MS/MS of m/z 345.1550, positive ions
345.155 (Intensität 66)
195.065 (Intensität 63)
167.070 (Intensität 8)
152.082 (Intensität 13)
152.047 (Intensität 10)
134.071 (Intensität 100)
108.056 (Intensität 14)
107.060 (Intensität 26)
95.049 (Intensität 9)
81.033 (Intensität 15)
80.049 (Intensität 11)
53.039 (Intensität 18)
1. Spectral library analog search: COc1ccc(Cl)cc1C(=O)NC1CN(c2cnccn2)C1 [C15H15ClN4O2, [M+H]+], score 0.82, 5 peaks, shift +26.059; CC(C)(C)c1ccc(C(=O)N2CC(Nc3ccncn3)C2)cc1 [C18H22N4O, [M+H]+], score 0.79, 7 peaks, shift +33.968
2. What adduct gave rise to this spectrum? [M+H]+
3. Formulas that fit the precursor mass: C19H27Cl2F (+1.0 ppm), C17H20N4O4 (-2.1 ppm), C14H26F2O5S (+2.4 ppm), C9H22ClFN8O3 (-3.0 ppm), C17H26ClFN2S (-3.5 ppm); 32 CHNOPSFCl formulas within 5 ppm
4. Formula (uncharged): C17H20N4O4
5. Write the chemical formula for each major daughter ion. 195.065 C10H11O4+; 152.047 C8H8O3+; 134.071 C7H8N3+; 108.056 C5H6N3+; 107.060 C6H7N2+
6. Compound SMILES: COc1cc(C(=O)NC2CN(c3cnccn3)C2)cc(OC)c1OC
7. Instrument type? Orbitrap ID-X, MSn scans merged into one pseudo-MS2
8. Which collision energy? stepped or merged NCE 20/30/40/60
